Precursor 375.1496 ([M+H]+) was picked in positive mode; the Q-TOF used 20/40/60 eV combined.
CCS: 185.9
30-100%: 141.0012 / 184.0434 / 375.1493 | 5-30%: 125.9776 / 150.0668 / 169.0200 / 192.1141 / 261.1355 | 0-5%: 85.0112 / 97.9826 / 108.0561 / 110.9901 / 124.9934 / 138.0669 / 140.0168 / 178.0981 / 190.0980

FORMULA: C18H22N4O3S
SMILES: N1(c2nccc(C3CN(C(=O)c4sccc4OC)CCO3)n2)CCCC1
NAME: 4-(3-methoxythiophene-2-carbonyl)-2-[2-(pyrrolidin-1-yl)pyrimidin-4-yl]morpholine
